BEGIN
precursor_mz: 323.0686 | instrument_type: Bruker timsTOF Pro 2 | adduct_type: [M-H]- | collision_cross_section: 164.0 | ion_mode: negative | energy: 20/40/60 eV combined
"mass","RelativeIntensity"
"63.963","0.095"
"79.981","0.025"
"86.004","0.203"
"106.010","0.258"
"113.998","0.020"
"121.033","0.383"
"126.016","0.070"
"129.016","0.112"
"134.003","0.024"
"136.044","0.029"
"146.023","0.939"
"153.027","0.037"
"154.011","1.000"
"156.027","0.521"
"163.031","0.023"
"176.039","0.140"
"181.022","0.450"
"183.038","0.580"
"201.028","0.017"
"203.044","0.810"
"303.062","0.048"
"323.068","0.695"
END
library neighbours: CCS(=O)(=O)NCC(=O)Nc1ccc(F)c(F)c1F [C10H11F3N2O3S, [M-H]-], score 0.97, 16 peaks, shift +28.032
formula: C12H15F3N2O3S
groups: amide, sulfonamide, benzene ring, aryl fluoride
smiles: CCCCS(=O)(=O)NCC(=O)Nc1ccc(F)c(F)c1F
name: 2-(butane-1-sulfonamido)-N-(2,3,4-trifluorophenyl)acetamide
